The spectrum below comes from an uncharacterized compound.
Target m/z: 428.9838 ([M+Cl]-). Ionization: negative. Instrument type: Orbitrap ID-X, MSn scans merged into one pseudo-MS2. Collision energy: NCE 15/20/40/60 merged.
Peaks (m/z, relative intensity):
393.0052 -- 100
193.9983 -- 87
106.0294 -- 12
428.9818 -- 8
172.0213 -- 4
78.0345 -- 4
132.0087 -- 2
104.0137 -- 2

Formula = C15H8ClF5N2O3
Smiles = O=C(Nc1ccc2c(c1)OC(F)(F)O2)Nc1ccc(Cl)c(C(F)(F)F)c1
